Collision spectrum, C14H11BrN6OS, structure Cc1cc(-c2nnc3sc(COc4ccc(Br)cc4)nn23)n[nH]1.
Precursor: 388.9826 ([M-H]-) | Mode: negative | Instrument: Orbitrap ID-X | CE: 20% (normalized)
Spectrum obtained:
Mass                 RelativeIntensity    ion
--------------------------------------------------------------
57.975               0.186
106.041              0.064
146.047              0.069
170.945              0.098
174.956              0.044
179.027              0.110
180.035              0.172
190.019              0.037
191.027              0.043
205.030              0.129
217.030              0.159
218.038              1.000
388.985              0.069                C14H10BrN6OS-
